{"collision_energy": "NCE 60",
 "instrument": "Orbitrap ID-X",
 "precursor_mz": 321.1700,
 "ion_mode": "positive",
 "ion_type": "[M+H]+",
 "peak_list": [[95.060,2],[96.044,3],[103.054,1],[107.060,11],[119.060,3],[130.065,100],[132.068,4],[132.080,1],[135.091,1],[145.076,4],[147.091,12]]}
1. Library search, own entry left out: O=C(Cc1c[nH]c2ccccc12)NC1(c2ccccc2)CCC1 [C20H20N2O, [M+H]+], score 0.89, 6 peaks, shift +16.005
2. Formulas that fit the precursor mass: C15H25FO6 (-2.5 ppm), C11H21F5N4O (-2.6 ppm), C19H20N4O (-3.1 ppm), C13H25ClN4O3 (+3.8 ppm), C13H25ClF4N2 (-4.7 ppm); 15 CHNOPSFCl formulas within 5 ppm
3. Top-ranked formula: C19H20N4O
4. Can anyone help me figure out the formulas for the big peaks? 147.091 C9H11N2+, 145.076 C9H9N2+, 132.068 C8H8N2+, 130.065 C9H8N+, 107.060 C6H7N2+, 96.044 C5H6NO+
5. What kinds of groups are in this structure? amide, benzene ring, pyridine, indole, pyrrolidine
6. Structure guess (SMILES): O=C(Cn1ccc2ccccc21)NC1CCN(c2ccccn2)C1
